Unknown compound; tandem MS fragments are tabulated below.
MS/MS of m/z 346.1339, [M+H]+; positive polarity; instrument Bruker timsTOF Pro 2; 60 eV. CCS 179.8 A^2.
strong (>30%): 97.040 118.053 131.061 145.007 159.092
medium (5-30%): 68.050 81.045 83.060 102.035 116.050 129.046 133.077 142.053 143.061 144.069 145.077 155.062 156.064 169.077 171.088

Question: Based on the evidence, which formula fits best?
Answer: C16H19N5O2S
Question: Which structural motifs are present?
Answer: aniline nitrogen, nitrile, sulfonamide, benzene ring, pyrrolidine, pyrazole
Question: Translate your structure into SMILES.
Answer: CN(c1cccc(C#N)c1)C1CCN(S(=O)(=O)c2ccnn2C)C1
